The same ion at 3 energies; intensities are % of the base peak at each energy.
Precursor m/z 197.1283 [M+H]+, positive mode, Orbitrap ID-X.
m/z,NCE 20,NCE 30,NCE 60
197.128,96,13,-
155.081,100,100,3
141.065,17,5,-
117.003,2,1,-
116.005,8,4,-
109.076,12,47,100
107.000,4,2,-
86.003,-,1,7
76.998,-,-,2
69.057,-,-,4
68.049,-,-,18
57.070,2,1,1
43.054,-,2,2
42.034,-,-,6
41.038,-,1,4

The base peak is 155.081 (C7H11N2O2+) when the collision energy is low and 109.076 (C6H9N2+) when it is high.
FRAGMENTS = 155.081 C7H11N2O2+; 141.065 C6H9N2O2+; 109.076 C6H9N2+
FORMULA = C10H16N2O2
SMILES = Cc1nn(C(C)C)c(C)c1CC(=O)O
